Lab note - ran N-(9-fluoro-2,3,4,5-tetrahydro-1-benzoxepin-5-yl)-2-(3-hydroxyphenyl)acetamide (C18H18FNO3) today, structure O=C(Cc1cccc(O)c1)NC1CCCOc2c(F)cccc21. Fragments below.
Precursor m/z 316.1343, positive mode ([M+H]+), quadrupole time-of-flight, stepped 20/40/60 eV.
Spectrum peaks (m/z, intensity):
165.0720 100 C10H10FO+
107.0505 46
152.0727 29
109.0447 23 C7H6F+
117.0706 23
145.0660 22
125.0387 21 C10H5+
115.0542 20 C9H7+
150.0473 7 C9H7FO+
95.0878 5
135.0443 4 C8H7O2+
77.0384 4 C6H5+
116.0648 4
79.0532 4 C6H7+
209.0812 3
125.0424 3 C7H6FO+
145.0626 3
105.0346 3
